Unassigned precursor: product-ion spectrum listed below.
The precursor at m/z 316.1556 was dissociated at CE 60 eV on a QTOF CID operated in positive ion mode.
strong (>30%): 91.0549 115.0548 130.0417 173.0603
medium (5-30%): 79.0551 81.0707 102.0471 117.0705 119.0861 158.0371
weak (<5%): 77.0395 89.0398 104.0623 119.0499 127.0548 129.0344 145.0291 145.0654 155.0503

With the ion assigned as [M+H]+, the free molecule has mass 316.1556 - 1.0073 = 315.1483.
Accurate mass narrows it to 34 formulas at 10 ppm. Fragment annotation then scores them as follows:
C18H21NO4 +4.0 ppm, 91%
C12H22N5O3P +7.3 ppm, 66%
C13H19F2N5O2 -7.5 ppm, 62%
C11H18FN7O3 +8.9 ppm, 62%
C14H23FN3O2P -9.1 ppm, 66%
Formula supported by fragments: C18H21NO4, +4.0 ppm, RDBE 9.
Breaking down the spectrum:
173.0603 C11H9O2+, loss of C7H13NO2
158.0371 C10H6O2+, loss of C8H16NO2
130.0417 C9H6O+, loss of C9H16NO3
117.0705 C9H9+, loss of C9H13NO4
115.0548 C9H7+, loss of C9H15NO4
102.0471 C8H6+, loss of C10H16NO4
91.0549 C7H7+, loss of C11H15NO4; benzyl/tropylium
81.0707 C6H9+, loss of C12H13NO4
79.0551 C6H7+, loss of C12H15NO4
Solution: 4-(5-ethyl-1-benzofuran-3-amido)cyclohexane-1-carboxylic acid (C18H21NO4), SMILES CCc1ccc2occ(C(=O)NC3CCC(C(=O)O)CC3)c2c1.
